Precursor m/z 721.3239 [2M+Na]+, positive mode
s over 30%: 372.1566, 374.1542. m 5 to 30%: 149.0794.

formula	C17H24ClN5O
name	1-[1-(4-chlorophenyl)-3-methylbutyl]-3-methyl-3-[(1-methyl-1H-1,2,4-triazol-5-yl)methyl]urea
smiles	CC(C)CC(NC(=O)N(C)Cc1ncnn1C)c1ccc(Cl)cc1
instrument	Bruker timsTOF Pro 2
collision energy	60 eV
ccs	261.3
